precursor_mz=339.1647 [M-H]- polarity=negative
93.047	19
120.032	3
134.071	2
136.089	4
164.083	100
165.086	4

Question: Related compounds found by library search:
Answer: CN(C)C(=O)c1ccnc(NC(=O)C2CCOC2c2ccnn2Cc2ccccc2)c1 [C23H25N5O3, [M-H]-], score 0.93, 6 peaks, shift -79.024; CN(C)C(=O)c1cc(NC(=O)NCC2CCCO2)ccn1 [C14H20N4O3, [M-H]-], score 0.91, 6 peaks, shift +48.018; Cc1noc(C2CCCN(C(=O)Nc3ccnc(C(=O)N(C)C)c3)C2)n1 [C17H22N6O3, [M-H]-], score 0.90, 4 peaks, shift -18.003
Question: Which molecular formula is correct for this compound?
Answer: C16H22F2N4O2
Question: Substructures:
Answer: amide, urea, pyridine
Question: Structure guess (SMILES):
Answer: CN(C)C(=O)c1ccnc(NC(=O)NCCC2CCC(F)(F)C2)c1
Question: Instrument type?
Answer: Bruker timsTOF Pro 2
Question: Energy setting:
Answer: 40 eV
Question: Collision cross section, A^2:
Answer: 185.9
